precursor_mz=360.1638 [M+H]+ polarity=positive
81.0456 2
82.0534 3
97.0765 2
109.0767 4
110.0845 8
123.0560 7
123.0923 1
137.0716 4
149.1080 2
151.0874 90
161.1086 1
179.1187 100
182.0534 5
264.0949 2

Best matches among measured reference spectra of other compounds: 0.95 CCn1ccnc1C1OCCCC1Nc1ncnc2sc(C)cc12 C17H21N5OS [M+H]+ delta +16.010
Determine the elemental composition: C18H19F2N5O
Peak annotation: 182.0534 C8H6F2N3+; 179.1187 C10H15N2O+; 151.0874 C8H11N2O+; 137.0716 C7H9N2O+; 123.0560 C6H7N2O+
Tentative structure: CCn1ccnc1C1OCCCC1Nc1ncnc2cc(F)c(F)cc12
MS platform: Bruker timsTOF Pro 2
Energy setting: 40 eV
Collision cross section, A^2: 182.3
